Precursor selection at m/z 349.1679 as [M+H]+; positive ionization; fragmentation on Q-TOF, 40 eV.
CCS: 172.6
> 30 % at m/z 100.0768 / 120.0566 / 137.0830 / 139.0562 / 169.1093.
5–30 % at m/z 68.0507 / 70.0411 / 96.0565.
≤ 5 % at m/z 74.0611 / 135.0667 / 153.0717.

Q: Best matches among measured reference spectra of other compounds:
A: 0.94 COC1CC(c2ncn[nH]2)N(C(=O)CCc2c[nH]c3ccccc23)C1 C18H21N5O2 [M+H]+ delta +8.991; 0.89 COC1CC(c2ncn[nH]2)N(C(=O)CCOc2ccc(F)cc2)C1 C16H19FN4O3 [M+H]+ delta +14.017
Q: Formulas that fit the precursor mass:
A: C10H27ClFN6O2P (+0.2 ppm), C9H23ClF2N8O2 (+1.6 ppm), C17H21FN4O3 (+2.5 ppm), C17H29FO2S2 (+3.8 ppm); 58 CHNOPSFCl formulas within 10 ppm
Q: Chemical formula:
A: C17H21FN4O3
Q: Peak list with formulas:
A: 139.0562 C8H8FO+; 100.0768 C5H10NO+; 74.0611 C3H8NO+; 70.0411 C2H4N3+; 68.0507 C4H6N+
Q: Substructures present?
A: amide, methoxy, benzene ring, pyrrolidine, aryl fluoride
Q: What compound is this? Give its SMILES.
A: COc1ccc(CCC(=O)N2CC(OC)CC2c2ncn[nH]2)cc1F
